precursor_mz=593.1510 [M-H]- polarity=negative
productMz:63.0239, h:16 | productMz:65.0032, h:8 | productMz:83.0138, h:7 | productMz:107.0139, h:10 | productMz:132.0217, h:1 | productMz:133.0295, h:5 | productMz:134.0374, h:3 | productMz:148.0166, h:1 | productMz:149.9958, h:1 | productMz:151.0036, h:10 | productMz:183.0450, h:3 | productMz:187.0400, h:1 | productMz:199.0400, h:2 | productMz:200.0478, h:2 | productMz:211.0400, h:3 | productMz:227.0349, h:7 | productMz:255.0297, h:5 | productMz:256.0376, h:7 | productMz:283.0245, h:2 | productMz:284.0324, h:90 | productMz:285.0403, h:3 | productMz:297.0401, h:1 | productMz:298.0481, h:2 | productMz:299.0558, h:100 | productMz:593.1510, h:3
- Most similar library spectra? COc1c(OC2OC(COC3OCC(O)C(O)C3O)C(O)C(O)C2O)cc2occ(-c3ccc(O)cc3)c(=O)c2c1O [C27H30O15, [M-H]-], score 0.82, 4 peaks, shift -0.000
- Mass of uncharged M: 594.1585
- Which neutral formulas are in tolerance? C27H30O15 (-0.3 ppm), C22H24F2N10O6S (+2.3 ppm), C19H31ClN10O6S2 (+4.2 ppm); 454 CHNOPSFCl formulas within 5 ppm
- What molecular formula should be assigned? C27H30O15
- Annotate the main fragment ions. 299.0558 C16H11O6-; 284.0324 C15H8O6-; 63.0239 C5H3-
- Fragment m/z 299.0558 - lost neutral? C11H18O9
- Any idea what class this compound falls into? Phenylpropanoids and polyketides / Flavonoids
- From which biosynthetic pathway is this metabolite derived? Shikimates and Phenylpropanoids > Flavonoids > Flavones
- Propose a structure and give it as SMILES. COc1cc(-c2cc(=O)c3c(O)cc(OC4OC(CO)C(O)C(O)C4OC4OCC(O)(CO)C4O)cc3o2)ccc1O
- Exam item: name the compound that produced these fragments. 3'-Methoxyapiin
- Organism(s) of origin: Apium graveolens
- MS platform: Orbitrap ID-X, MSn scans merged into one pseudo-MS2
- Which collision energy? NCE 20/40/45/60 merged
